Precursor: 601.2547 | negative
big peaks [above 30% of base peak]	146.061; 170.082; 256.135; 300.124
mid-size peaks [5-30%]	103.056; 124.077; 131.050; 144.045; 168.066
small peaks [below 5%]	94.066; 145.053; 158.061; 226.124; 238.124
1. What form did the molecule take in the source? [2M-H]-
2. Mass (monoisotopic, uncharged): 301.1314
3. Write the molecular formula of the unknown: C17H19NO4
4. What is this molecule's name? (3aS,7aS)-2-{bicyclo[4.2.0]octa-1,3,5-triene-7-carbonyl}-octahydropyrano[3,4-c]pyrrole-7a-carboxylic acid
5. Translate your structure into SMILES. O=C(C1Cc2ccccc21)N1CC2COCCC2(C(=O)O)C1
6. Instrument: Bruker timsTOF Pro 2
7. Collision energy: 60 eV
8. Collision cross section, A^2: 242.6
